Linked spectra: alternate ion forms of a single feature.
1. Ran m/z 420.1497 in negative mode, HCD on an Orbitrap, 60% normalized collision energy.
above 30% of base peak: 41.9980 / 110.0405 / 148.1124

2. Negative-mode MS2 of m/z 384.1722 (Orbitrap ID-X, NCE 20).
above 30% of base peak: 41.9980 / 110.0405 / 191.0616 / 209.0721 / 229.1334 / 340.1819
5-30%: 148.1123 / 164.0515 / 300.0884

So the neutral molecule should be 385.1803 from 420.1497 as [M+Cl]-, 385.1795 from 384.1722 as [M-H]-.
{"formula": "C21H24FN3O3", "fragments": "from the [M+Cl]- precursor, 110.0405 C6H5FN-, 41.9980 CNO-", "smiles": "CC(C)(C)c1ccc(NC(=O)NCC2CN(c3ccc(F)cc3)C(=O)O2)cc1"}
